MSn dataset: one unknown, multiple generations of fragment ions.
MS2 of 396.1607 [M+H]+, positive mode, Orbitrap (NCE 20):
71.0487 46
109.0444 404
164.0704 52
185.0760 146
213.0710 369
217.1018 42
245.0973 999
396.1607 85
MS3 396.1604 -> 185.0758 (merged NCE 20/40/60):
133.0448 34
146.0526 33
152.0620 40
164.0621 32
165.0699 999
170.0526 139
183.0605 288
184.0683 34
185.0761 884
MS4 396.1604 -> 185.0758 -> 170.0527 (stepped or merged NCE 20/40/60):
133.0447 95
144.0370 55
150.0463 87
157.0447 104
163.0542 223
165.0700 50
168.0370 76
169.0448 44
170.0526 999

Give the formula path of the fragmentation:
C23H23FNO4+ -(C10H13NO4)-> C13H10F+ -(CH3)-> C12H7F+
Top-ranked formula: C23H22FNO4. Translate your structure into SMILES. COc1cccc(CNCc2ccc(C(=O)O)cc2)c1OCc1ccccc1F. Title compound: 4-[({2-[(2-fluorobenzyl)oxy]-3-methoxybenzyl}amino)methyl]benzoic acid.
